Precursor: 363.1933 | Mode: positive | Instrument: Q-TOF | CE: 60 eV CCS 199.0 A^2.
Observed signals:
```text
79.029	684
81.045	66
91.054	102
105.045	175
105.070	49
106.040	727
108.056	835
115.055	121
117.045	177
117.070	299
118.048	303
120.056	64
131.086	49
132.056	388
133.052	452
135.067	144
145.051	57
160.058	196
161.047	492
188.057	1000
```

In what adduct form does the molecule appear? [M+H]+. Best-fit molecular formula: C20H22N6O. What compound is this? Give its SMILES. O=C(NCC1CCc2ccccc2CC1)Nc1cnn(-c2ncccn2)c1.
